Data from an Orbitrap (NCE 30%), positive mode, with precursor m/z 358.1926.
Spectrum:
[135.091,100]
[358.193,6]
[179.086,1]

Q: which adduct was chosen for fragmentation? [M+H]+
Candidate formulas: C20H24FN3O2 (+0.2 ppm), C15H27F4N3S (-2.4 ppm), C18H29FNO3P (-4.4 ppm); 25 CHNOPSFCl formulas within 5 ppm
So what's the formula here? C20H24FN3O2
Which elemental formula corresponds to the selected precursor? C20H25FN3O2+
RDBE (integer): 10
Can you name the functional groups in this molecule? amide, benzene ring, pyrazole, aryl fluoride
Compound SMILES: Cn1cc2c(n1)CCCC2NC(=O)C1(c2cccc(F)c2)CCOCC1
